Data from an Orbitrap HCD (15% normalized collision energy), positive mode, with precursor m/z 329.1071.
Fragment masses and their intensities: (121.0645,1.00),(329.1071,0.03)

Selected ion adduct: [M+H]+
Formula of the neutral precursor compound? C16H16N4O2S
What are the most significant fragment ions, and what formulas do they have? 121.0645 C8H9O+
SMILES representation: COc1ccc(Cn2cc(CNC(=O)c3cccs3)nn2)cc1
